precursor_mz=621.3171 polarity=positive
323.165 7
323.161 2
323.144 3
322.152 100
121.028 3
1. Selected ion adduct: [2M+Na]+
2. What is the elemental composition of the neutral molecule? C17H21N3O2
3. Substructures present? amide; benzene ring; piperidine; pyrazole
4. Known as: 1-(4-ethoxybenzoyl)-3-(1H-pyrazol-5-yl)piperidine
5. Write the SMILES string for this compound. CCOc1ccc(C(=O)N2CCCC(c3ccn[nH]3)C2)cc1
6. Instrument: Bruker timsTOF Pro 2
7. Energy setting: 60 eV
8. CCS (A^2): 247.5
